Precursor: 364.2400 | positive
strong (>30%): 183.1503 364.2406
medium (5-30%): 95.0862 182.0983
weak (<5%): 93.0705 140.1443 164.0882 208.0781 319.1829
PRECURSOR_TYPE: [M+H]+. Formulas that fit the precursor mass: C20H30FN3O2 (+1.4 ppm), C18H35FNO3P (-3.1 ppm), C15H30F5N3O (+5.0 ppm), C15H33N5O3S (+6.4 ppm), C19H38ClNOS (-9.7 ppm); 23 CHNOPSFCl formulas within 10 ppm. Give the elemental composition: C20H30FN3O2. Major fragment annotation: 183.1503 C10H19N2O+; 182.0983 C10H13FNO+; 95.0862 C7H11+. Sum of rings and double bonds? 7. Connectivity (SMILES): CN(C)CC1(CNC(=O)N2CCOC(c3cccc(F)c3)C2)CCCC1. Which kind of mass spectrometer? Bruker timsTOF Pro 2. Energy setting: 20/40/60 eV combined. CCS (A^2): 189.0.
